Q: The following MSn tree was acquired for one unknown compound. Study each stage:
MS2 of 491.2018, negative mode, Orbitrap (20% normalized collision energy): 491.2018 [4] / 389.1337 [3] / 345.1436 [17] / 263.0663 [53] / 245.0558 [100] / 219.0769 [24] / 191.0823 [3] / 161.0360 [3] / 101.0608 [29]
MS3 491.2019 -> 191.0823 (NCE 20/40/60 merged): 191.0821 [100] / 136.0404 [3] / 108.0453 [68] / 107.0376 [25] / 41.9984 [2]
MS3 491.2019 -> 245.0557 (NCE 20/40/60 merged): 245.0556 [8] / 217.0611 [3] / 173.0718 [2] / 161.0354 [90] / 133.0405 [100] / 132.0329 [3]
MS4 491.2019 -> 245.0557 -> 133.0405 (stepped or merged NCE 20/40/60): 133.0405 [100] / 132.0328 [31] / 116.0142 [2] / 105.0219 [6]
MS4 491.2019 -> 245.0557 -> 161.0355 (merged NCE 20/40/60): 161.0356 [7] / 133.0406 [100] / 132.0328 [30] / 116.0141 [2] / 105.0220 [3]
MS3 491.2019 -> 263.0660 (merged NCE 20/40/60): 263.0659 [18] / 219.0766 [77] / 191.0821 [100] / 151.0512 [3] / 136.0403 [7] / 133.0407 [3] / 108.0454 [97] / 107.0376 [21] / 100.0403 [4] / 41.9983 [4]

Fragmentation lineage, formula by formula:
C24H31N2O9- -(C14H20O7)-> C10H11N2O2-
C24H31N2O9- -(C12H22O5)-> C12H9N2O4- -(C5H4O3)-> C7H5N2O-
C24H31N2O9- -(C12H22O5)-> C12H9N2O4- -(C4H4O2)-> C8H5N2O2-
C24H31N2O9- -(C12H20O4)-> C12H11N2O5-
1. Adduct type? [M-H]-
2. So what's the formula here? C24H32N2O9
3. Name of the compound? 2-ethyl-4-[(z)-2-[(3-formamido-2-hydroxybenzoyl)amino]but-2-enoyl]oxy-3-(2-methylbutanoyloxy)pentanoic acid
4. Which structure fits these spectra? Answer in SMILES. CC=C(NC(=O)c1cccc(NC=O)c1O)C(=O)OC(C)C(OC(=O)C(C)CC)C(CC)C(=O)O
